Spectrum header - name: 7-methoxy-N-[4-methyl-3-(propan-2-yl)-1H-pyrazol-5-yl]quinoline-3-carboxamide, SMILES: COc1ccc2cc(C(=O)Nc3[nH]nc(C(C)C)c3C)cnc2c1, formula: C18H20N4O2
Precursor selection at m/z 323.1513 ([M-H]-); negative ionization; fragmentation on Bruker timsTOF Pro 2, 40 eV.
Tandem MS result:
143.0378 ... 195
148.0518 ... 55 = C7H6N3O-
149.0592 ... 103
158.0613 ... 55 = C10H8NO-
164.0830 ... 999 = C8H10N3O-
169.0412 ... 28 = C10H5N2O-
187.0509 ... 31 = C10H7N2O2-
222.0674 ... 51
237.0919 ... 94
250.0996 ... 258
264.1155 ... 94 = C16H14N3O-
265.1139 ... 49
293.1056 ... 100 = C16H13N4O2-
307.1208 ... 80 = C17H15N4O2-
308.1281 ... 45 = C17H16N4O2-
323.1528 ... 39 = C18H19N4O2-
Ion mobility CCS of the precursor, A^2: 186.8
